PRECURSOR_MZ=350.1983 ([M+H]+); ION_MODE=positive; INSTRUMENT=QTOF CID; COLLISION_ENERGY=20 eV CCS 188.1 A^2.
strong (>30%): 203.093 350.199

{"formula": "C20H23N5O", "smiles": "CC(C)c1nnc2ccc(NC(=O)N(C)C3CCc4ccccc43)cn12"}
